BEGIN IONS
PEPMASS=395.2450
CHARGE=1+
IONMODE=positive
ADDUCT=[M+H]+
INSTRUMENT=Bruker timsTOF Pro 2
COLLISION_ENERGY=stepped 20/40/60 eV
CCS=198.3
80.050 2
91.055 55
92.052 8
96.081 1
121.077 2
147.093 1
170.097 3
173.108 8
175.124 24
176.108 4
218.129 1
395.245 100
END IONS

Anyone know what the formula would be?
C23H30N4O2
functional_groups:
amide, tertiary amine, benzene ring, pyridine, piperidine, morpholine
Report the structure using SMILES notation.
O=C(NC1CCN(Cc2ccncc2)CC1)C1CN(Cc2ccccc2)CCO1
Can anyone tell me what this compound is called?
4-benzyl-N-{1-[(pyridin-4-yl)methyl]piperidin-4-yl}morpholine-2-carboxamide
